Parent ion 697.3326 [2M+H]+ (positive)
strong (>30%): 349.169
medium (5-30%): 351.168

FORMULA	C17H24N4O2S
FRAGMENTS	349.169 C17H25N4O2S+
INSTRUMENT	Bruker timsTOF Pro 2
COLLISION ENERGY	20 eV
CCS	247.1
